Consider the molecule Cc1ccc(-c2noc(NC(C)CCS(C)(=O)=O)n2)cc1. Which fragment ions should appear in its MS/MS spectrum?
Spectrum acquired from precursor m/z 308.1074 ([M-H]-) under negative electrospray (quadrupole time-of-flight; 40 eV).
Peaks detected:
|mass|I [%]|
|:---|:---|
|63.9633|19|
|78.9865|100|
|93.0011|8|
|130.0534|3|
|131.0606|8|
|174.0674|13|
CCS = 176.6
